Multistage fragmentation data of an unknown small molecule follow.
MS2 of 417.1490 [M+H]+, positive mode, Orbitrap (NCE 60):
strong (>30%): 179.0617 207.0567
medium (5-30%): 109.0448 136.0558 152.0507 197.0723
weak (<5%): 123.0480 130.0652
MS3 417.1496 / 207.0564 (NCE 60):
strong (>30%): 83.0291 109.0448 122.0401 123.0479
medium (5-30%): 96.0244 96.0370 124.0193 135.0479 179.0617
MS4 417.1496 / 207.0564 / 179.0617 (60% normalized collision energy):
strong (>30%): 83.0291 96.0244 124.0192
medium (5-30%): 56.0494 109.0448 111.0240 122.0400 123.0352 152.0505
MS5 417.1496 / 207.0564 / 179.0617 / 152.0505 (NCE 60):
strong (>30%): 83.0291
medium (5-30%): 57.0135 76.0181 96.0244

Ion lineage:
C21H23ClFN4O2+, minus C11H15ClN2 gives C10H8FN2O2+, minus CO gives C9H8FN2O+, minus CHN gives C8H7FNO+
Proposed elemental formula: C21H22ClFN4O2. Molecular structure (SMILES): O=C(c1cc(N2CCNC2=O)ccc1F)N1CCCN(c2ccccc2Cl)CC1.
